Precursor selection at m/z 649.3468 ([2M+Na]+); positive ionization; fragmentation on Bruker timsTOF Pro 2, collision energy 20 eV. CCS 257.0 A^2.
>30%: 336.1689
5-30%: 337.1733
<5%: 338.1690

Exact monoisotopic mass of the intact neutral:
313.1790
What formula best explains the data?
C18H23N3O2
Determine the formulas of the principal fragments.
336.1689 C18H23N3NaO2+
